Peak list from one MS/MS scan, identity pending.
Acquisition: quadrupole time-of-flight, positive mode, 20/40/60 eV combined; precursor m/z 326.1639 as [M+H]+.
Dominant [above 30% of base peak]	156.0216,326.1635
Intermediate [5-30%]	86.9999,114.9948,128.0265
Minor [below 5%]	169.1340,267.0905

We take [M+H]+, so the intact neutral weighs 326.1639 - 1.0073 = 325.1566 Da.
Elemental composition C16H24ClN3O2 (+2.8 ppm, RDBE 6), picked from 31 formulas within 10 ppm.
Candidate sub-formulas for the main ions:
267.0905 C13H16ClN2O2+, loss of C3H9N
156.0216 C7H7ClNO+, loss of C9H18N2O
128.0265 C6H7ClN+, loss of C10H18N2O2
Rough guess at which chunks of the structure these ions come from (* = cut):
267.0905 *C(=O)C1CCCN(Cc2cnc(OC)c(Cl)c2)C1
156.0216 *Cc1cnc(OC)c(Cl)c1
128.0265 *Cc1cnc(*)c(Cl)c1
Our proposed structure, C(=O)(NC(C)C)C1CCCN(Cc2cnc(OC)c(Cl)c2)C1, matches the formula C16H24ClN3O2.
Some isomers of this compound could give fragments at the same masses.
